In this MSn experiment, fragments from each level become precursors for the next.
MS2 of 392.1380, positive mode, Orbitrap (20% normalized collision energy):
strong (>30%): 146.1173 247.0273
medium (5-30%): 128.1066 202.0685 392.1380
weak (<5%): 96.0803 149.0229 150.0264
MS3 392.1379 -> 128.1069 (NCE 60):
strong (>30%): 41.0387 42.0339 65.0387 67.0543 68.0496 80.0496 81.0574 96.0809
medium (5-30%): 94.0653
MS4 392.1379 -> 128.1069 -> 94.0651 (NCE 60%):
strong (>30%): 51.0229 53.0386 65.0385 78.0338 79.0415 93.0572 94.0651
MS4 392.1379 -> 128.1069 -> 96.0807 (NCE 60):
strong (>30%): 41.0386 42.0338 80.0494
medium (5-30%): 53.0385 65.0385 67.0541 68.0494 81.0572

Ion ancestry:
C19H23ClN3O4+ -(C12H9ClN2O3)-> C7H14NO+ -(CH6O)-> C6H8N+
C19H23ClN3O4+ -(C12H9ClN2O3)-> C7H14NO+ -(CH4O)-> C6H10N+
Question: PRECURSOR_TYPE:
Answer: [M+H]+
Question: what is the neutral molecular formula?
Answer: C19H22ClN3O4
Question: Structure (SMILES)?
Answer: COCC1(O)CCN(C(=O)Nc2ccnc(Oc3ccccc3Cl)c2)CC1
